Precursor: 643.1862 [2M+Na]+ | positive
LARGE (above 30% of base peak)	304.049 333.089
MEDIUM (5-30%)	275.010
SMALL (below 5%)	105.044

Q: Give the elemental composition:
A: C14H18N2O4S
Q: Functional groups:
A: benzene ring; pyrazole
Q: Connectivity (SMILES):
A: CCOc1ccc(OCC)c(S(=O)(=O)n2ccc(C)n2)c1
Q: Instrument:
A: Bruker timsTOF Pro 2
Q: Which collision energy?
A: 60 eV
Q: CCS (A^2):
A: 244.0
